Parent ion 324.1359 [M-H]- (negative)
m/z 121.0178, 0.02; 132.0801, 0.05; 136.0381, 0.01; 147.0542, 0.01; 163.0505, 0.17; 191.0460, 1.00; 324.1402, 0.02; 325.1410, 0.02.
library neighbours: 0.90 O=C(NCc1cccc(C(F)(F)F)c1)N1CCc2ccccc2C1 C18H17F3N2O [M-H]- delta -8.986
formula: C18H19N3O3
rdbe: 11
smiles: Cn1cc(C(=O)NCC(=O)N2CCCc3ccccc32)ccc1=O
instrument: Bruker timsTOF Pro 2
collision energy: 20 eV
ccs: 181.9
